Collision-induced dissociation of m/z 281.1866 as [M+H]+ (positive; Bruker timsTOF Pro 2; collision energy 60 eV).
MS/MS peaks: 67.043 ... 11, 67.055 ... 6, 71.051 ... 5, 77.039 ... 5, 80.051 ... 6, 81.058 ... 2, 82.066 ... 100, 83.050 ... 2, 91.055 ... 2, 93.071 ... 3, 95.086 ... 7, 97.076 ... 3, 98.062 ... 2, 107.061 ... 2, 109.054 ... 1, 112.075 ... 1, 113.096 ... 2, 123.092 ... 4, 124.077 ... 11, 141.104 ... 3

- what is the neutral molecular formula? C15H24N2O3
- Give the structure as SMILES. CCC1OCCCC1C(=O)NCCc1c(C)noc1C
